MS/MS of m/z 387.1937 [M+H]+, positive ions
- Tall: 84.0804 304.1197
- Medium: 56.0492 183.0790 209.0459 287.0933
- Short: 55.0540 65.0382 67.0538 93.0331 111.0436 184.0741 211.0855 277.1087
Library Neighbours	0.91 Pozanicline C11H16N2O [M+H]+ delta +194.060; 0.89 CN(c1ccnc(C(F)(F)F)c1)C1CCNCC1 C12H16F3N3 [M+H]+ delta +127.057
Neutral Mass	386.1855
Formula	C22H22N6O
Precursor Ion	C22H23N6O+
Smiles	c1cc(Oc2ccccc2)ccc1-c1nn(C2CCCNC2)c2ncnc(N)c12
Name	Btk inhibitor 1
Instrument	Orbitrap ID-X
Collision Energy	NCE 60%
